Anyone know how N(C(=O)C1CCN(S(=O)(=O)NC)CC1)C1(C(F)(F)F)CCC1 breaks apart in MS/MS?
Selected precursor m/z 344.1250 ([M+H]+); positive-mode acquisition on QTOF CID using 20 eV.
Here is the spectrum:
strong (>30%): 313.084 [C11H16F3N2O3S+] 205.065 [C7H13N2O3S+]
medium (5-30%): 285.089 [C10H16F3N2O2S+] 177.070 [C6H13N2O2S+] 344.126 [C12H21F3N3O3S+]
weak (<5%): 233.127 [C11H16F3N2+]
